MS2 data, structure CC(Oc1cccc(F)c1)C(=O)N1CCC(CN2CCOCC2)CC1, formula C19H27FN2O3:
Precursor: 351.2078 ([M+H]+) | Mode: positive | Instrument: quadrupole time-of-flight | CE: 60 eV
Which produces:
5-30% | 91.0547 [C7H7+],96.0812 [C6H10N+],101.0391 [C8H5+],119.0497 [C8H7O+],121.0455 [C8H6F+],124.1129 [C8H14N+]
>30% | 95.0295 [C6H4F+],98.0969 [C6H12N+],100.0762 [C5H10NO+],109.0453 [C7H6F+],111.0611 [C7H8F+],139.0562 [C8H8FO+]
